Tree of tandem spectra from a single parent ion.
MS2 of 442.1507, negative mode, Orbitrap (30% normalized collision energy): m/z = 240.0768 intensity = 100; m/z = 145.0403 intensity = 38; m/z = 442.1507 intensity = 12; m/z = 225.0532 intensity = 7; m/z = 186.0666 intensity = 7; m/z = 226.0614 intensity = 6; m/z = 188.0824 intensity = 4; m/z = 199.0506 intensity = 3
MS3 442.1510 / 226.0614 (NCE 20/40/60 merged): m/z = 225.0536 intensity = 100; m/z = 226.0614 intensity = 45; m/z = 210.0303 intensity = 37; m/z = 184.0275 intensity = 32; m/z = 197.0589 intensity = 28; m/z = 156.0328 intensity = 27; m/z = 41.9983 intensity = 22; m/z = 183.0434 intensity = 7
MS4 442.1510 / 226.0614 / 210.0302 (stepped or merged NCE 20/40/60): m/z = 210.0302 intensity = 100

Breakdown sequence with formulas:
C24H20N5O4-, minus C12H12N2O2 gives C12H8N3O2-, minus CH4 gives C11H4N3O2-
Name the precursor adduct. [M-H]-. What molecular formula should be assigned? C24H21N5O4. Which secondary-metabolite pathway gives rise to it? Alkaloids; Anthranilic acid alkaloids. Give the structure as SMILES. CC1C(=O)N2c3ccccc3C3(O)CC4C(=O)NC(C)(c5nc6ccccc6c(=O)n54)N1C23. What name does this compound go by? BRD-K35234321-001-01-9.
